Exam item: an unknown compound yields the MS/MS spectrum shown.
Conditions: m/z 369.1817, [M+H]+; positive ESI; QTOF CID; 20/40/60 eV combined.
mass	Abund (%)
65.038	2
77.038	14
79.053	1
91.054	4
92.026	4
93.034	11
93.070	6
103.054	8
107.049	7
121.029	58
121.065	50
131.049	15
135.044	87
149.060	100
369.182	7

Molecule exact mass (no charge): 368.1736
Identify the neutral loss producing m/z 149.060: C12H16N2O2
Write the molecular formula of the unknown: C21H24N2O4
Best-matching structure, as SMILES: CCOc1ccccc1C(=O)N1CCN(C(=O)c2ccc(OC)cc2)CC1
